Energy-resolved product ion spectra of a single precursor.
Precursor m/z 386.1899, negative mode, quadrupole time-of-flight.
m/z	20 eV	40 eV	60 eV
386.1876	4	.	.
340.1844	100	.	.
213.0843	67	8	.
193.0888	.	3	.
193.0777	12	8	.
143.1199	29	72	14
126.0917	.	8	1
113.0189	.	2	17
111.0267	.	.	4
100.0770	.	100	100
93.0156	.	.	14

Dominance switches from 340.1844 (C17H24F2N3O2-) to 100.0770 (C5H10NO-) across the collision energy range.
Adduct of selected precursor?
[M+HCOO]-
What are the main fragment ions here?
340.1844 C17H24F2N3O2-, 213.0843 C10H11F2N2O-, 193.0777 C10H10FN2O-, 143.1199 C7H15N2O-, 113.0189 C6H3F2-, 100.0770 C5H10NO-
What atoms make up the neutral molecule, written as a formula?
C17H25F2N3O2
Give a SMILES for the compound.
CCC(NC(=O)NC(C)CC(=O)NC(C)C)c1cc(F)ccc1F
